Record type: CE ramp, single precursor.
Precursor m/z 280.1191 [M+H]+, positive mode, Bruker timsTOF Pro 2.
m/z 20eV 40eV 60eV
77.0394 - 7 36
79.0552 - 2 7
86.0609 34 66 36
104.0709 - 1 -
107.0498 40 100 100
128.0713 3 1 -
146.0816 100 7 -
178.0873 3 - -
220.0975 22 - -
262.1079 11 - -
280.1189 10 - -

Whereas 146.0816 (C6H12NO3+) is the most intense fragment under gentle conditions, 107.0498 (C7H7O+) prevails under harsh ones.
- Identify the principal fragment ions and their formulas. 262.1079 C14H16NO4+; 220.0975 C12H14NO3+; 146.0816 C6H12NO3+; 107.0498 C7H7O+; 86.0609 C4H8NO+; 77.0394 C6H5+
- So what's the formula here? C14H17NO5
- Proposed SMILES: O=C(O)CC1COCCN1C(=O)Cc1ccc(O)cc1
